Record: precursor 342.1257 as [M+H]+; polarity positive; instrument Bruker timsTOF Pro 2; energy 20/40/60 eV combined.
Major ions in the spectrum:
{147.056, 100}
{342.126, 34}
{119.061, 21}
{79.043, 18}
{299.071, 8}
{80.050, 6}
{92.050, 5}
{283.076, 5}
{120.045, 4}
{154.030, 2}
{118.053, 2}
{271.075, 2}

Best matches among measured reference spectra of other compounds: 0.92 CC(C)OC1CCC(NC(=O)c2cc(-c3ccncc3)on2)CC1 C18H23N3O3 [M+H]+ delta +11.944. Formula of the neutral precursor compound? C18H16FN3O3. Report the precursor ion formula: C18H17FN3O3+. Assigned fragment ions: 299.071 C15H10FN3O3+, 119.061 C7H7N2+, 80.050 C5H6N+. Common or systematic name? N-(4-fluoro-2-propoxyphenyl)-5-(pyridin-4-yl)-1,2-oxazole-3-carboxamide. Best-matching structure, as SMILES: CCCOc1cc(F)ccc1NC(=O)c1cc(-c2ccncc2)on1.
